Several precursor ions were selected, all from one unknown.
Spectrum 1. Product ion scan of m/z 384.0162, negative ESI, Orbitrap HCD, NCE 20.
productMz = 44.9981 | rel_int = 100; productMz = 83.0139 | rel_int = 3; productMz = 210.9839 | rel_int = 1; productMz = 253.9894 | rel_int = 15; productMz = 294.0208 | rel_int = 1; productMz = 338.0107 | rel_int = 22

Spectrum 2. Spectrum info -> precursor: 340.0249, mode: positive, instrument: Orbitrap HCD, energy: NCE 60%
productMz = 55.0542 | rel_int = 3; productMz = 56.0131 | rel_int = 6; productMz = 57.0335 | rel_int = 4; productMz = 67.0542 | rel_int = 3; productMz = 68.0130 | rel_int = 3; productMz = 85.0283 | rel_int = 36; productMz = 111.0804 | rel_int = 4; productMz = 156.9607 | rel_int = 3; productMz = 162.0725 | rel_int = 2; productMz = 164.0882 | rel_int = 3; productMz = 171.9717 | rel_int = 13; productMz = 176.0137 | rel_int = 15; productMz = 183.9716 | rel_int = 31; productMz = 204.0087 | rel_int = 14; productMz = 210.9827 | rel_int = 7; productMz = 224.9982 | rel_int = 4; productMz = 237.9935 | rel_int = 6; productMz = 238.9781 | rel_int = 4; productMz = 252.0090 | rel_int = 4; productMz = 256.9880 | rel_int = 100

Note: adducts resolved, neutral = 339.0180 from 384.0162 as [M+HCOO]-; 339.0176 from 340.0249 as [M+H]+.
Q: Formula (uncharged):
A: C14H11Cl2N3O3
Q: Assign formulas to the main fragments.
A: from the [M+H]+ precursor, 237.9935 C10H6Cl2N3+, 210.9827 C9H5Cl2N2+, 85.0283 C4H5O2+, 57.0335 C3H5O+, 56.0131 C2H2NO+
Q: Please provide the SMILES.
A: O=C1CC(NC(=O)c2cn(-c3ccc(Cl)c(Cl)c3)cn2)CO1
